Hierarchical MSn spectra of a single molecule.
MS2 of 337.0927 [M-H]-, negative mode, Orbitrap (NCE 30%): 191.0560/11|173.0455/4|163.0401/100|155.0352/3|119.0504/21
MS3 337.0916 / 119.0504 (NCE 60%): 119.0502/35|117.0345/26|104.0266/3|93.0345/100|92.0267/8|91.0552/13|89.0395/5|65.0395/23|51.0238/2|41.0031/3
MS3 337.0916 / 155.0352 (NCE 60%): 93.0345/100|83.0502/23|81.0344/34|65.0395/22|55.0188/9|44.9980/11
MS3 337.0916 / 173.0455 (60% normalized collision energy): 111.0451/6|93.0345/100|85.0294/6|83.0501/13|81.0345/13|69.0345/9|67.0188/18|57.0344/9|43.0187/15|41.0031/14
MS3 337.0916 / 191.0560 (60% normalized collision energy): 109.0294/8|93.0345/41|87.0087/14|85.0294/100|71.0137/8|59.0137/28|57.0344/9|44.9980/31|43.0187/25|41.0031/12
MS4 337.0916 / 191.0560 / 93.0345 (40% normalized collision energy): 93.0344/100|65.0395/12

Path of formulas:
C16H17O8-, minus C8H10O7 gives C8H7O-
C16H17O8-, minus C9H10O4 gives C7H7O4-
C16H17O8-, minus C9H8O3 gives C7H9O5-
C16H17O8-, minus C9H6O2 gives C7H11O6-, minus CH6O5 gives C6H5O-
1. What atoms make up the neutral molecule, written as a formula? C16H18O8
2. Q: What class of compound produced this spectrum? Organooxygen compounds / Alcohols and polyols
3. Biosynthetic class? Shikimates and Phenylpropanoids / Phenylpropanoids (C6-C3)
4. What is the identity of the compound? 3-p-coumaroylquinic acid
5. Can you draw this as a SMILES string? O=C(C=Cc1ccc(O)cc1)OC1CC(O)(C(=O)O)CC(O)C1O
6. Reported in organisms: Prunus avium, Hypericum perforatum, Prunus domestica, Prunus cerasus, among others
